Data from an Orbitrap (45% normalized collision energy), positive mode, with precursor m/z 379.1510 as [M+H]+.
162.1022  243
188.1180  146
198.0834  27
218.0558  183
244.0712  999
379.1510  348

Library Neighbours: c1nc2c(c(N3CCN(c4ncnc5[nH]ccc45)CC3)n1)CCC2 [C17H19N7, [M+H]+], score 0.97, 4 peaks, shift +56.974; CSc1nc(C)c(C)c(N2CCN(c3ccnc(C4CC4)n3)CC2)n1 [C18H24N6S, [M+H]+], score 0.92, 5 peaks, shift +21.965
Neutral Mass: 378.1438
Candidate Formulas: C17H20F2N6S (-0.3 ppm), C11H28ClFN6OS2 (-0.4 ppm), C9H24F2N8O2S2 (+1.5 ppm), C10H26N4O9S (+4.4 ppm), C18H22F4O4 (-4.5 ppm); 66 CHNOPSFCl formulas within 5 ppm
Formula: C17H20F2N6S
Fragments: 244.0712 C10H12F2N3S+; 218.0558 C8H10F2N3S+; 188.1180 C11H14N3+; 162.1022 C9H12N3+
Smiles: CSc1nc(C(F)F)cc(N2CCN(c3ccnc(C4CC4)n3)CC2)n1
